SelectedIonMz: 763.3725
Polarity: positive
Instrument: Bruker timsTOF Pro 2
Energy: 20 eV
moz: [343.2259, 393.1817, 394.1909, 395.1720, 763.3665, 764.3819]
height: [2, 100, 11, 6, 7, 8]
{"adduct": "[2M+Na]+", "formula": "C18H30N2O4S", "fragments": "393.1817 C18H30N2NaO4S+", "rdbe": "5"}
